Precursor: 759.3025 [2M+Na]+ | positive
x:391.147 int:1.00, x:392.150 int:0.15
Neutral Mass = 368.1570
Formula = C18H25FN2O3S
Instrument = Bruker timsTOF Pro 2
Collision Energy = stepped 20/40/60 eV
Ccs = 255.1
